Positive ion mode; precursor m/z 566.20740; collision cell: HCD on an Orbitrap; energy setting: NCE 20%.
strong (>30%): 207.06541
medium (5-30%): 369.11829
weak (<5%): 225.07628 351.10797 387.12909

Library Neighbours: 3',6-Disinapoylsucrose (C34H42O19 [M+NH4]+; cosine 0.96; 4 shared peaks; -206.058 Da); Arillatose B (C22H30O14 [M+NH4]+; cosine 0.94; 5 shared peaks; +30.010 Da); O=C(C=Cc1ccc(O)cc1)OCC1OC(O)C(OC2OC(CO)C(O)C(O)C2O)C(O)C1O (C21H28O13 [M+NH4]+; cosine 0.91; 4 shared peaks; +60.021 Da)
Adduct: [M+NH4]+
Neutral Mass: 548.1741
Formula: C23H32O15
Fragments: 387.12909 C17H23O10+; 369.11829 C17H21O9+; 207.06541 C11H11O4+
Class: Cinnamic acids and derivatives / Hydroxycinnamic acids and derivatives
Name: Sibiricose A1
Smiles: C1(O)C(O)C(CO)OC1(CO)OC1OC(COC(=O)C=Cc2cc(OC)c(O)c(OC)c2)C(O)C(O)C1O
Main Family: Polygalaceae
